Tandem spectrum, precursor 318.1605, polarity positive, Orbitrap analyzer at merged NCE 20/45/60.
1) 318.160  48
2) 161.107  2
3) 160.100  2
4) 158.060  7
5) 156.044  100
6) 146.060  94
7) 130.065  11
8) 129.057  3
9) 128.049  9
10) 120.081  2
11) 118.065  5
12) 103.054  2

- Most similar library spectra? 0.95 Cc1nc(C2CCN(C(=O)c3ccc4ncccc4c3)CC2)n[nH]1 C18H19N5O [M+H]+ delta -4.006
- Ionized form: [M+H]+
- Formula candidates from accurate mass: C20H19N3O (+1.3 ppm), C8H22F2N7O2P (-2.7 ppm), C12H23N5O3S (+3.4 ppm), C10H20FN9S (-4.5 ppm), C19H24ClNO (-4.5 ppm); 15 CHNOPSFCl formulas within 5 ppm
- Top-ranked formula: C20H19N3O
- Assign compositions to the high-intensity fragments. 156.044 C10H6NO+; 146.060 C9H8NO+; 130.065 C9H8N+
- Deduced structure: O=C(c1cncc2ccccc12)N1CCN(c2ccccc2)CC1
